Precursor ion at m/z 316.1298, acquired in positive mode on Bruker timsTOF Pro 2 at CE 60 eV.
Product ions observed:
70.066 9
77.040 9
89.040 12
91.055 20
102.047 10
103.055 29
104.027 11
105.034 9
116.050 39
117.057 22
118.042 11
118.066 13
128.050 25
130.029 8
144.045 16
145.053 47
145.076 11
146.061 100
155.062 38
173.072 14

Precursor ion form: [M+H]+. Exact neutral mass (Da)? 315.1219. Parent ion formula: C16H18N3O4+. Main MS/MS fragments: 173.072 C10H9N2O+, 155.062 C10H7N2+, 145.076 C9H9N2+, 144.045 C9H6NO+, 130.029 C8H4NO+, 77.040 C6H5+, 70.066 C4H8N+. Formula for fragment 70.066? C4H8N+. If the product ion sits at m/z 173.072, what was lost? C6H9NO3. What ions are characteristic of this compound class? 77.040 = phenyl; 70.066 = pyrrolinium (proline/pyrrolidine immonium). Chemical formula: C16H17N3O4. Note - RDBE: 10. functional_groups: carboxylic acid; amide; benzene ring; pyrrolidine. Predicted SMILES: Cn1nc(CC(=O)N2CCCC2C(=O)O)c2ccccc2c1=O.
